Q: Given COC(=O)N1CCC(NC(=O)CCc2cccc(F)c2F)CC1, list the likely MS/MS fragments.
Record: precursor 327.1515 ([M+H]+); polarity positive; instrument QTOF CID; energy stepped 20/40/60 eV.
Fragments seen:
127.087 100 C6H11N2O+
141.052 67 C8H7F2+
295.126 65 C15H17F2N2O2+
142.087 46 C7H12NO2+
159.113 14 C7H15N2O2+
101.040 14
121.046 10
127.036 10 C7H5F2+
84.082 7 C5H10N+
186.073 7 C9H10F2NO+
327.152 6 C16H21F2N2O3+
99.056 5 C4H7N2O+
Collision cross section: 168.9
